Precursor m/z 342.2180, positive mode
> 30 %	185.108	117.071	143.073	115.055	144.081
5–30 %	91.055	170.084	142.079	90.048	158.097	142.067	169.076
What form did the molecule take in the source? [M+H]+
neutral_monoisotopic_mass: 341.2103
Write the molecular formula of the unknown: C20H27N3O2
Ion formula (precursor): C20H28N3O2+
Fragment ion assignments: 185.108 C12H13N2+, 170.084 C11H10N2+, 144.081 C10H10N+, 143.073 C10H9N+, 142.079 C11H10+, 117.071 C9H9+, 115.055 C9H7+, 91.055 C7H7+
Candidate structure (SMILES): Cc1cc(C)n(-c2ccc(CN3C(C)CCC(C(=O)O)C3C)cc2)n1
Instrument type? Bruker timsTOF Pro 2
CE: 60 eV
CCS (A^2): 189.9
